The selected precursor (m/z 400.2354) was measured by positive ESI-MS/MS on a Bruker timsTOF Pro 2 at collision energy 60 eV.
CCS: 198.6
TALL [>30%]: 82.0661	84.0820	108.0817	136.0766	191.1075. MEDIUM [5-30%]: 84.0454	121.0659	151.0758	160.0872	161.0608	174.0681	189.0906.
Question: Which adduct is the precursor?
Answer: [M+H]+
Question: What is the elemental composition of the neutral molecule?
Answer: C21H29N5O3
Question: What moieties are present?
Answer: amide, methoxy, secondary amine, benzene ring, piperidine, pyrrolidine
Question: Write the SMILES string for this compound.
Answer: COc1cc(OC)cc(C2CCN(C(=O)c3nnn(C4CCNCC4)c3C)C2)c1
